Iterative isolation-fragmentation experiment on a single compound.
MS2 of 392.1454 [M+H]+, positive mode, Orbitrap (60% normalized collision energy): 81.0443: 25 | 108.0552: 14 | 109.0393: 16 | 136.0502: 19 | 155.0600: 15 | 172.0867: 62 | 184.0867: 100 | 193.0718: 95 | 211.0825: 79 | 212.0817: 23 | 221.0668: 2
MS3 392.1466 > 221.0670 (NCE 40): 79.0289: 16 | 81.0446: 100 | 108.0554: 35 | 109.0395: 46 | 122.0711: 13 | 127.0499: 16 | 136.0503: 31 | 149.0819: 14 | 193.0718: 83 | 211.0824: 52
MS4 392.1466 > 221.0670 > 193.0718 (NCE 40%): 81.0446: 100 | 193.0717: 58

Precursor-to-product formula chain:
C19H18N7O3+ -(C10H9N3)-> C9H9N4O3+ -(CO)-> C8H9N4O2+
Question: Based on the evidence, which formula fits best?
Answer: C19H17N7O3
Question: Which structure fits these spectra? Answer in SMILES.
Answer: Cn1c(=O)c2c(ncn2CC(=O)Nc2ccc(-c3ccccc3)nn2)n(C)c1=O
